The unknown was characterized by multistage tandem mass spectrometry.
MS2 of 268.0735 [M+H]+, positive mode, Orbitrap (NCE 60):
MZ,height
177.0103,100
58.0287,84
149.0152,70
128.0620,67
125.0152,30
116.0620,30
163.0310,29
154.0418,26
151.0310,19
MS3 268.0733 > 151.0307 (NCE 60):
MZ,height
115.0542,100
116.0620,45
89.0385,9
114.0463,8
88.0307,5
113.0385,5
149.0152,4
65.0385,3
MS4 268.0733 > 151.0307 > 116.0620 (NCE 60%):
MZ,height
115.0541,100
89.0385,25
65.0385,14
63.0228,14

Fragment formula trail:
C13H15ClNO3+ -(C4H7NO3)-> C9H8Cl+ -(Cl)-> C9H8+
Formula: C13H14ClNO3
Smiles: CN1C(=O)CCC(C(=O)O)C1c1cccc(Cl)c1
